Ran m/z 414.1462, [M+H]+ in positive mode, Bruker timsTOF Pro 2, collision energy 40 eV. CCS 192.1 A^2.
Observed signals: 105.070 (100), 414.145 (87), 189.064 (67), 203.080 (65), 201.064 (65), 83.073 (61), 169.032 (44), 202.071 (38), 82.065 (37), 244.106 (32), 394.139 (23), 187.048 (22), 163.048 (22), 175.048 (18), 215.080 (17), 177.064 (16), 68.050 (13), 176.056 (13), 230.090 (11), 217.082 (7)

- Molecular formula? C19H22F3N3O2S
- Structure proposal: Cc1ccc(S(=O)(=O)N2CCCN(c3ccc(C(F)(F)F)cn3)CC2)cc1C
